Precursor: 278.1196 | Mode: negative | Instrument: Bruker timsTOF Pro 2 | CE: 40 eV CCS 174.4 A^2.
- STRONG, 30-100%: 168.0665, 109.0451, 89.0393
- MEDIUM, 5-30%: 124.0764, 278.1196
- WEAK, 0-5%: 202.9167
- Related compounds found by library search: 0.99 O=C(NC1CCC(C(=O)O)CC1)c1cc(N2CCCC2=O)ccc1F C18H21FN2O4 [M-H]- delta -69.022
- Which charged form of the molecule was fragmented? [M-H]-
- Molecule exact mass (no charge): 279.1271
- Which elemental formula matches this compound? C15H18FNO3
- Fragmentation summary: 168.0665 C8H10NO3-, 124.0764 C7H10NO-, 109.0451 C7H6F-, 89.0393 C7H5-
- Structure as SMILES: Cc1ccc(F)c(C(=O)NC2CCC(C(=O)O)CC2)c1
